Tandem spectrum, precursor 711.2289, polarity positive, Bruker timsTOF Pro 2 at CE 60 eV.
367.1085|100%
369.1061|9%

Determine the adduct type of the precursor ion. [2M+Na]+
Mass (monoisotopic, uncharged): 344.1195
So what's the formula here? C18H20N2O3S
Write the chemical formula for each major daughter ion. 367.1085 C18H20N2NaO3S+
